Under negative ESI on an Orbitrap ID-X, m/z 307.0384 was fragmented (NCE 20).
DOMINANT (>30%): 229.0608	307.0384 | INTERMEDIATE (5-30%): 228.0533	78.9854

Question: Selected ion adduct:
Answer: [M-H]-
Question: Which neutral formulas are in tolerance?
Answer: C14H13FN2OS2 (+1.1 ppm), C19H7F3O (+2.5 ppm), C13H12N2O5S (-3.3 ppm), C11H6F2N6O3 (-4.1 ppm), C19H10F2S (-4.7 ppm); 41 CHNOPSFCl formulas within 5 ppm
Question: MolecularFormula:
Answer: C13H12N2O5S
Question: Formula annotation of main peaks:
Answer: 229.0608 C12H9N2O3-, 228.0533 C12H8N2O3-, 78.9854 CH3O2S-
Question: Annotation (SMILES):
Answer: CS(=O)(=O)Nc1ccc([N+](=O)[O-])cc1Oc1ccccc1
Question: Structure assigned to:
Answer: nimesulide
